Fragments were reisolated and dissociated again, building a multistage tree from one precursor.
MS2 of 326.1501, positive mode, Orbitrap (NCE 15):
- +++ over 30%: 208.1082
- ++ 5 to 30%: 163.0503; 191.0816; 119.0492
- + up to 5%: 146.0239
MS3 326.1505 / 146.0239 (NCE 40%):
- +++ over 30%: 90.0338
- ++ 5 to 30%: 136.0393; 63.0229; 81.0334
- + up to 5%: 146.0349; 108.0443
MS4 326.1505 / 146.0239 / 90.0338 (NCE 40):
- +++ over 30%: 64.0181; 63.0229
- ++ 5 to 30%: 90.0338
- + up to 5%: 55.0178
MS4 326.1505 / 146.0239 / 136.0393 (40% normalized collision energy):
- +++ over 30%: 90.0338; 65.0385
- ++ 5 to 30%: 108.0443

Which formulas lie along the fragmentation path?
C18H20N3O3+, minus C10H16N2O gives C8H4NO2+, minus C2O2 gives C6H4N+
Adduct: [M+H]+
Formula: C18H19N3O3
Smiles: CN(C)C(=O)c1cccc(NC(=O)NC2COc3ccccc32)c1
